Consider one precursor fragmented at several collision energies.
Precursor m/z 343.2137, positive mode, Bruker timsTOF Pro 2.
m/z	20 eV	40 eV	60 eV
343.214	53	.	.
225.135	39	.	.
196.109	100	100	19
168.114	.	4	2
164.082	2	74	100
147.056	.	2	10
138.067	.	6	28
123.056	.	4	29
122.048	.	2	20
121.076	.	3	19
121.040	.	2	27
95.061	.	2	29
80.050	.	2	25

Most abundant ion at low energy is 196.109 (C9H14N3O2+); at high energy it is 164.082 (C8H10N3O+).
Q: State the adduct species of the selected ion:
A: [M+H]+
Q: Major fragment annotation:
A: 225.135 C10H17N4O2+; 196.109 C9H14N3O2+; 164.082 C8H10N3O+; 147.056 C8H7N2O+; 138.067 C6H8N3O+; 123.056 C6H7N2O+; 122.048 C6H6N2O+; 121.076 C7H9N2+
Q: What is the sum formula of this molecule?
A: C19H26N4O2
Q: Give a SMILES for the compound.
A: COCCn1nc(C)c(NC(=O)N2CC(C)C2c2ccccc2)c1C
